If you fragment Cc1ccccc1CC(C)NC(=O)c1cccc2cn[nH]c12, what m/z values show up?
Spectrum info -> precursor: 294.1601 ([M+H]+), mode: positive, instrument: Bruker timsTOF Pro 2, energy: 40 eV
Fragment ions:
90.034 9
105.071 19 C8H9+
117.046 26 C7H5N2+
145.041 100 C8H5N2O+
